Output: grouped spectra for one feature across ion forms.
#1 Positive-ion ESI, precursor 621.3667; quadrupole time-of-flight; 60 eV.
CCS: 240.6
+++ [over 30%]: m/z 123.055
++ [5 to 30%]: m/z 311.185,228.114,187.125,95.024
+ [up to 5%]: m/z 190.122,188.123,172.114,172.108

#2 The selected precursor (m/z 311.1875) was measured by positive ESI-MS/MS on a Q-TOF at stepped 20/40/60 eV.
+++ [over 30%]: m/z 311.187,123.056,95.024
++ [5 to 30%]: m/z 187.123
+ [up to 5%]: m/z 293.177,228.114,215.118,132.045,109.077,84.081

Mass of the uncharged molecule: 310.1797 from 621.3667 as [2M+H]+; 310.1802 from 311.1875 as [M+H]+.
{"formula": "C18H22N4O", "fragments": "from the [2M+H]+ precursor, 311.185 C18H23N4O+; 228.114 C13H14N3O+; 123.055 C6H7N2O+; 95.024 C4H3N2O+", "smiles": "C(=O)(c1cnn(CC)c1)N1CC2CCCN2Cc2ccccc21"}
